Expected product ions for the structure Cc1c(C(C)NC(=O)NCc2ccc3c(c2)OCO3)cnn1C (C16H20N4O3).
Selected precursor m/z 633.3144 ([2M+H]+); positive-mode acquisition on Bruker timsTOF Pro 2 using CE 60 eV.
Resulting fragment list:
#m/z (Th)	relative abundance
97.076	12
108.064	7
121.029	12
123.092	100
159.079	6
166.098	7
189.101	5
236.139	5
CCS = 246.0
